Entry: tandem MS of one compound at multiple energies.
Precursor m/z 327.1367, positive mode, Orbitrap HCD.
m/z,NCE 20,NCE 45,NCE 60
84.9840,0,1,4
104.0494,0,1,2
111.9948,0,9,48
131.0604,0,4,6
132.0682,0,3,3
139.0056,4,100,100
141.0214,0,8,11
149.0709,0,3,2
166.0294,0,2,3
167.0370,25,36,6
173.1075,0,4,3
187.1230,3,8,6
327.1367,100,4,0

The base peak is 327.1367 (C18H20ClN4+) when the collision energy is low and 139.0056 (C6H4ClN2+) when it is high.
- What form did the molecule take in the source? [M+H]+
- Fragment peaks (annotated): 167.0370 C8H8ClN2+, 141.0214 C6H6ClN2+, 139.0056 C6H4ClN2+, 111.9948 C5H3ClN+
- Neutral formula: C18H19ClN4
- Best-matching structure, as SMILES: C1(n2c(C(C)C)nc3ccccc32)CN(c2ccncc2Cl)C1
